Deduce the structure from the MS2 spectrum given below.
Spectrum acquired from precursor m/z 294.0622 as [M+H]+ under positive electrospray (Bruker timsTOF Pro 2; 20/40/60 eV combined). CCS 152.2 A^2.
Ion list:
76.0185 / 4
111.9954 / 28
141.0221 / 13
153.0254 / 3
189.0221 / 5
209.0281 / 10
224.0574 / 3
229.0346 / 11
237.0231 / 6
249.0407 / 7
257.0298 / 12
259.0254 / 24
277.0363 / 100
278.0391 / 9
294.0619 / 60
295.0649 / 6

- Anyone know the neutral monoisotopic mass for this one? 293.0543
- So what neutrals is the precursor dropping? H3N (ammonia) to 277.0363, CH3NO (formamide (or NH3 + CO)) to 249.0407
- Molecular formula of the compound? C11H11ClF3N3O
- How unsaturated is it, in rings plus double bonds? 6
- Candidate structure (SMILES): NC(=O)C1CN(c2ncccc2Cl)CC1C(F)(F)F
- Chemical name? (3S,4S)-1-(3-chloropyridin-2-yl)-4-(trifluoromethyl)pyrrolidine-3-carboxamide
